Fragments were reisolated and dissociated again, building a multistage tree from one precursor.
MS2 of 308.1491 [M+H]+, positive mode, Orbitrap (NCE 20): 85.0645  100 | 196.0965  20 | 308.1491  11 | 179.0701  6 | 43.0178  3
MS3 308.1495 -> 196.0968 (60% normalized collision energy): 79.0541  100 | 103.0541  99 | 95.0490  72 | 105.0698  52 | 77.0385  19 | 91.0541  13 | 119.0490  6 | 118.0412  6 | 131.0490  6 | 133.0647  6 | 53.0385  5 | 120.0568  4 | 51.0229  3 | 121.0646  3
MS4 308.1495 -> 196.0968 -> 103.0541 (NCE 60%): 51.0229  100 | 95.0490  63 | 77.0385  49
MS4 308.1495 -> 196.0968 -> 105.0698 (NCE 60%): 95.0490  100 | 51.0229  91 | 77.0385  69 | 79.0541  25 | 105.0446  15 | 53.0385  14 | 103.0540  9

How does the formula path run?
C16H22NO5+ -(C6H8O2)-> C10H14NO3+ -(C2H7NO3)-> C8H7+
C16H22NO5+ -(C6H8O2)-> C10H14NO3+ -(C2H5NO3)-> C8H9+
FORMULA: C16H21NO5
SMILES: COc1cc(C(=O)O)ccc1CCNC(=O)C1(C)CCCO1
